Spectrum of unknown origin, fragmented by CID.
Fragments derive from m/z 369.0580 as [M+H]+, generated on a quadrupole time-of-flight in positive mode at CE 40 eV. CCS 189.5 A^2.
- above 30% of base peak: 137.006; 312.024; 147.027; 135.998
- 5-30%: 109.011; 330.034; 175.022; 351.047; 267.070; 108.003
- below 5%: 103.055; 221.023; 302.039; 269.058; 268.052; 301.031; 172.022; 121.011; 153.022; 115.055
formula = C18H13ClN4OS
smiles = C#CCSc1cccc(C(=O)Nc2ccn(-c3ncccc3Cl)n2)c1
